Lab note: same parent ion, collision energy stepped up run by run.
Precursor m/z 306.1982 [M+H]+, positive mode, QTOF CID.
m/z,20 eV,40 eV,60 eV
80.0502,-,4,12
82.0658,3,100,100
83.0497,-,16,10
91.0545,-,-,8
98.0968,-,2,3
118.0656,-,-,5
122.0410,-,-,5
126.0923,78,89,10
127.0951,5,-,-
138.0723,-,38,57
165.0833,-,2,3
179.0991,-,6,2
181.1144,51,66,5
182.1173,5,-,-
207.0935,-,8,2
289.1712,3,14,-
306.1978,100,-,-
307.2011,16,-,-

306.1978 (C17H25FN3O+) dominates at low energy and 82.0658 (C5H8N+) at high energy.
Question: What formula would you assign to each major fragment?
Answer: 289.1712 C17H22FN2O+, 181.1144 C10H14FN2+, 138.0723 C8H9FN+, 126.0923 C7H12NO+, 83.0497 C5H7O+, 82.0658 C5H8N+
Question: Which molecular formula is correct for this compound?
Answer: C17H24FN3O
Question: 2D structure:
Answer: O=C(CC1CCNCC1)N1CCN(c2ccccc2F)CC1
